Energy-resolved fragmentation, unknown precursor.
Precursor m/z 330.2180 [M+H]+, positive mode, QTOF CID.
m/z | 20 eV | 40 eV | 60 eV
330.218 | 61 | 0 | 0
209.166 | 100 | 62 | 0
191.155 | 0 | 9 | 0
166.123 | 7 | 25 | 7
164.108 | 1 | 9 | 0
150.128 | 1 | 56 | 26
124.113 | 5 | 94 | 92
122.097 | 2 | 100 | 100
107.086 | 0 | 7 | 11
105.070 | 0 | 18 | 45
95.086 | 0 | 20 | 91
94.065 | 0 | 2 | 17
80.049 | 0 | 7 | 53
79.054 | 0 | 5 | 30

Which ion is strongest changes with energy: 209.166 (C12H21N2O+) at the low end, 122.097 (C8H12N+) at the high end.
1. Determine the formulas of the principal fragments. 209.166 C12H21N2O+, 166.123 C10H16NO+, 150.128 C10H16N+, 124.113 C8H14N+, 122.097 C8H12N+, 107.086 C8H11+, 105.070 C8H9+, 95.086 C7H11+
2. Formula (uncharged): C19H27N3O2
3. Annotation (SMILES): CC(=O)N1CC2CCCC(NC(C)C(=O)Nc3ccccc3)C2C1
